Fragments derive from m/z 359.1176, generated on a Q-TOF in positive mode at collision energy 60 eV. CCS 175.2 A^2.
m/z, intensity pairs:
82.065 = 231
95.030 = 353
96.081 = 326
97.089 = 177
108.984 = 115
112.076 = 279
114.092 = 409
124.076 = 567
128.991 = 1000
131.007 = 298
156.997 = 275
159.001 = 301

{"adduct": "[M+H]+", "neutral_mass": "358.1096", "precursor_ion": "C16H21ClFN2O4+", "formula": "C16H20ClFN2O4", "rdbe": "7", "smiles": "c1c(OCC(=O)N2CCCC2(COC)C(=O)NC)ccc(Cl)c1F", "name": "1-[2-(4-chloro-3-fluorophenoxy)acetyl]-2-(methoxymethyl)-N-methylpyrrolidine-2-carboxamide"}
